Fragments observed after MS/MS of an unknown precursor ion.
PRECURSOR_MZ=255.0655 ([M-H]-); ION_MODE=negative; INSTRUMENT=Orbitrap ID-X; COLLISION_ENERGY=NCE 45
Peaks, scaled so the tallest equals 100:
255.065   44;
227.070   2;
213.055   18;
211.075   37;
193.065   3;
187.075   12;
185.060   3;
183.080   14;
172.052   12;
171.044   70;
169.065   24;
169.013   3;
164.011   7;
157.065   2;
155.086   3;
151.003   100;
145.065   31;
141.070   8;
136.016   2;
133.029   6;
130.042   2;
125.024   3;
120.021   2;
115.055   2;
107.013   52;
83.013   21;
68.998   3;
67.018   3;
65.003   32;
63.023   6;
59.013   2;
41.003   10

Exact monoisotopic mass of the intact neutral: 256.0736. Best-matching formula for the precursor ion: C15H11O4-. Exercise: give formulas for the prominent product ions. 211.075 C14H11O2-, 151.003 C7H3O4-, 107.013 C6H3O2-. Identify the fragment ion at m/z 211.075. C14H11O2-. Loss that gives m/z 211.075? CO2. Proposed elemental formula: C15H12O4. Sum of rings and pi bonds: 10. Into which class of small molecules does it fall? Linear 1,3-diarylpropanoids. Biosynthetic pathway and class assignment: Shikimates and Phenylpropanoids; Flavonoids. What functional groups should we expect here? ketone; phenol; benzene ring. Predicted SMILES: O=C(C=Cc1ccccc1)c1c(O)cc(O)cc1O. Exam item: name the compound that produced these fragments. Pinocembrin chalcone.
